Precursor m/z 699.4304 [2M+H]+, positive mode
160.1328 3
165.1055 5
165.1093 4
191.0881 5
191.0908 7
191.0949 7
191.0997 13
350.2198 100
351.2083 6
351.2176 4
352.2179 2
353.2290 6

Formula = C17H27N5O3
Fragments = 350.2198 C17H28N5O3+
Smiles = CC1=C(C(=O)NC(C)CCC(=O)OC(C)C)C(C)n2ncnc2N1C
Instrument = Bruker timsTOF Pro 2
Collision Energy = 20/40/60 eV combined
